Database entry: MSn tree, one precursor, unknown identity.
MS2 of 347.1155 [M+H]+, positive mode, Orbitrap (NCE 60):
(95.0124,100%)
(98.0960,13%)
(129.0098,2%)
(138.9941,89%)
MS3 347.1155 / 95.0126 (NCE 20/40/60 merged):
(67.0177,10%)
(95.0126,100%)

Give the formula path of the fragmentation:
C18H20ClN2O3+, minus C13H17ClN2O gives C5H3O2+
{"formula": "C18H19ClN2O3", "smiles": "O=C(NCC1CCN(C(=O)c2ccoc2)CC1)c1ccccc1Cl"}
